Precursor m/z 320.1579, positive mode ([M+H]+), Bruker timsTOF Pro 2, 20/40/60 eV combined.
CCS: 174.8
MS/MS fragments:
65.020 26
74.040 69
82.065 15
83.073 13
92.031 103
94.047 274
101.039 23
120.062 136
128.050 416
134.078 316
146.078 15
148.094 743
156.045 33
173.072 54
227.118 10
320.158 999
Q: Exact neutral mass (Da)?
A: 319.1496
Q: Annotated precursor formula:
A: C17H20F2N3O+
Q: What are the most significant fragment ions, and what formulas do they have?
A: 148.094 C7H12F2N+, 134.078 C6H10F2N+, 128.050 C9H6N+, 120.062 C5H8F2N+, 94.047 C3H6F2N+
Q: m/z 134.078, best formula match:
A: C6H10F2N+
Q: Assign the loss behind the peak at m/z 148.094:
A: C10H8N2O
Q: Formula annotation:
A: C17H19F2N3O
Q: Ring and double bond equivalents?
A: 9
Q: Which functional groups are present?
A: amide, tertiary amine, benzene ring, pyridine, pyrrolidine
Q: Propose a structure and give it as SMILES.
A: O=C(NCC1CCCN1CC(F)F)c1ccc2ccccc2n1
Q: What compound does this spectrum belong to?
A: N-{[1-(2,2-difluoroethyl)pyrrolidin-2-yl]methyl}quinoline-2-carboxamide
